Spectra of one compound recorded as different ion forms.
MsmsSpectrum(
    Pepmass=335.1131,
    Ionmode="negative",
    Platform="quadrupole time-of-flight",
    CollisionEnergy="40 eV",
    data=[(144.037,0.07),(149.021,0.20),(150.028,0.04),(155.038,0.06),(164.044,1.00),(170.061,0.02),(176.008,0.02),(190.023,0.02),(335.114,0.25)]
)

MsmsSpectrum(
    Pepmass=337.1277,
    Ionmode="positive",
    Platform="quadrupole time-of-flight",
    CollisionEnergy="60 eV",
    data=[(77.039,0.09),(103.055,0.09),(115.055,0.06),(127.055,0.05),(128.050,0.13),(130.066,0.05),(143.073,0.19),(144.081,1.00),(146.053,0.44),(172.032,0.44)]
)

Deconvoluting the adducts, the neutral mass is 336.1204 from 335.1131 as [M-H]-, 336.1204 from 337.1277 as [M+H]+.
FORMULA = C16H15F3N4O
FRAGMENTS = from the [M-H]- precursor, 164.044 C5H5F3N3-, 150.028 C4H3F3N3-, 144.037 C5H4F2N3-
SMILES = Cn1nc(C(F)(F)F)cc1NC(=O)Cc1cn(C)c2ccccc12
